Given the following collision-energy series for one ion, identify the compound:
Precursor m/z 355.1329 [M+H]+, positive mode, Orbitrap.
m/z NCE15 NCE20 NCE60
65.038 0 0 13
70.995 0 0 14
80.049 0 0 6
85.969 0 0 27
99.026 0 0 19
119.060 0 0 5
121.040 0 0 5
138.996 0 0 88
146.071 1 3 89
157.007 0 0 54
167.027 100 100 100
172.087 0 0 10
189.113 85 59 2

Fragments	189.113 C10H13N4+, 167.027 C7H7N2OS+, 146.071 C8H8N3+, 138.996 C5H3N2OS+
Formula	C17H18N6OS
Smiles	n1cc(C#N)ccc1N1CCN(C(=O)Nc2nc(C3CC3)cs2)CC1
